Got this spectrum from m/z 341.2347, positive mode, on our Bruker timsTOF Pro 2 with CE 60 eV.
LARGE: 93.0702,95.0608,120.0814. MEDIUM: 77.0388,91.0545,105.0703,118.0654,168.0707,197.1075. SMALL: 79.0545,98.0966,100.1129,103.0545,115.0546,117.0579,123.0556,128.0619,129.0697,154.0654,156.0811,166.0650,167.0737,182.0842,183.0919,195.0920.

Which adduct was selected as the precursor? [M+H]+. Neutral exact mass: 340.2263. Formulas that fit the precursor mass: C20H28N4O (+3.3 ppm), C15H34FN2O3P (-5.0 ppm), C12H32N6O3S (+5.2 ppm), C14H33FN4O2S (-10.0 ppm); 20 CHNOPSFCl formulas within 10 ppm. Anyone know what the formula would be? C20H28N4O. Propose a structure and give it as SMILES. Cn1cc(CC(=O)NCc2ccccc2CN2CCCCCC2)cn1. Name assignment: N-({2-[(azepan-1-yl)methyl]phenyl}methyl)-2-(1-methyl-1H-pyrazol-4-yl)acetamide.
